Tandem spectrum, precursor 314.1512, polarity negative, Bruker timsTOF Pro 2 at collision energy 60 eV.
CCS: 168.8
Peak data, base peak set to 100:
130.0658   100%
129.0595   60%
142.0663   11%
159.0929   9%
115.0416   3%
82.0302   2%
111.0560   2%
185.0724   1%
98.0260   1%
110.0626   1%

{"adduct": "[M-H]-", "formula": "C17H21N3O3", "smiles": "N(CCc1cccc2[nH]ccc12)C(=O)C1CC(O)CN1C(C)=O", "name": "(2R,4R)-1-acetyl-4-hydroxy-N-[2-(1H-indol-4-yl)ethyl]pyrrolidine-2-carboxamide"}
